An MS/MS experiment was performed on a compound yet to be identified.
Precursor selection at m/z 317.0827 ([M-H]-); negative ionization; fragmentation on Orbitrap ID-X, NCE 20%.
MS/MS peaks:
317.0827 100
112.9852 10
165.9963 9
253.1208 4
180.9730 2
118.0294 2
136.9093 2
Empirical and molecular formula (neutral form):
C13H14N6O2S
Groups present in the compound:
nitrile, sulfonamide, benzene ring
Structure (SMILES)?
N#Cc1ccc(S(=O)(=O)NC2CCc3nnnn3CC2)cc1
